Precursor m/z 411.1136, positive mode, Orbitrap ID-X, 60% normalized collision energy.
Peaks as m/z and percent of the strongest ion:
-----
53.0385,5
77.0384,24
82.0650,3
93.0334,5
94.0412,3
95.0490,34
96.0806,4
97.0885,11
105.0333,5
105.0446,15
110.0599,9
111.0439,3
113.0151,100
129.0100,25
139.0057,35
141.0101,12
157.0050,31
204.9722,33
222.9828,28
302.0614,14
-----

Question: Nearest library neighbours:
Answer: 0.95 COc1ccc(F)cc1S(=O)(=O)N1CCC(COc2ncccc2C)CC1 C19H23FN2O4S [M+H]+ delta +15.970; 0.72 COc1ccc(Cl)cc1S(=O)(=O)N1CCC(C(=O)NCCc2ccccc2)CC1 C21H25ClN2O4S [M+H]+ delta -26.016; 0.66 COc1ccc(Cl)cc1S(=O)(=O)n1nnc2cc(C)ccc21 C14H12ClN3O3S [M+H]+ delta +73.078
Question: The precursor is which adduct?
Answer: [M+H]+
Question: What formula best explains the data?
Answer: C19H23ClN2O4S
Question: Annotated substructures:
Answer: methoxy, sulfonamide, benzene ring, pyridine, piperidine, aryl chloride
Question: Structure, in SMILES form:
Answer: C1CC(COc2ccncc2C)CCN1S(=O)(=O)c1cc(Cl)ccc1OC
